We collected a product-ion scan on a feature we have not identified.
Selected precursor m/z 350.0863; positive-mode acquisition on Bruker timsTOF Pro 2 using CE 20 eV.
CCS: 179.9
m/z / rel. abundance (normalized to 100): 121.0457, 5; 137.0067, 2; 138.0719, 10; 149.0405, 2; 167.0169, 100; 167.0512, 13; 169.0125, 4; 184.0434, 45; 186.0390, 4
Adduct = [M+H]+
Neutral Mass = 349.0784
Precursor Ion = C17H17FNO4S+
Fragments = 167.0512 C9H8FO2+; 138.0719 C8H9FN+; 121.0457 C8H6F+
Formula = C17H16FNO4S
Rdbe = 10
Groups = carboxylic acid, amide, benzene ring, thiophene, aryl fluoride
Smiles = CC(NC(=O)c1cc2c(s1)CCOC2)(C(=O)O)c1ccc(F)cc1
